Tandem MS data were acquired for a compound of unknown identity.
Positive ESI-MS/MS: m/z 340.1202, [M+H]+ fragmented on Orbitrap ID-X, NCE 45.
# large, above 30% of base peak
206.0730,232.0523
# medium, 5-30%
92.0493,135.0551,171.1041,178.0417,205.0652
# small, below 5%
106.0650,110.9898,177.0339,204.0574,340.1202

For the [M+H]+ case the neutral comes to 340.1202 - 1.0073 = 339.1129 Da.
Formula: C19H18ClN3O, -2.7 ppm, RDBE 12 (one of 33 candidates at 5 ppm).
Key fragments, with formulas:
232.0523 C13H11ClNO+, loss of C6H8N2
206.0730 C12H13ClN+, loss of C7H6N2O
178.0417 C10H9ClN+, loss of C9H10N2O
171.1041 C12H13N+, loss of C7H6ClN2O
135.0551 C7H7N2O+, loss of C12H12ClN
106.0650 C7H8N+, loss of C12H11ClN2O
92.0493 C6H6N+, loss of C13H13ClN2O
Identification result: 4-(4-CHLOROPHENYL)-1-ETHYL-N-[(PYRIDIN-3-YL)METHYL]-1H-PYRROLE-2-CARBOXAMIDE (C19H18ClN3O) with SMILES CCn1cc(-c2ccc(Cl)cc2)cc1C(=O)NCc1cccnc1.
